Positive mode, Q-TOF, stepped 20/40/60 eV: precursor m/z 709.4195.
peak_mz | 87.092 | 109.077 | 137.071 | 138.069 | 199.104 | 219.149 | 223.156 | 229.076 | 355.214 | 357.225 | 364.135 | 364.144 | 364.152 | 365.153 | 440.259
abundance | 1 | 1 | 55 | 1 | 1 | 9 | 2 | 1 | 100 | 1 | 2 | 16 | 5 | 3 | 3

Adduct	[2M+H]+
Formula	C20H26N4O2
Smiles	CC(C)c1[nH]ncc1C(=O)NC1CCN(C(=O)CCc2ccccc2)C1
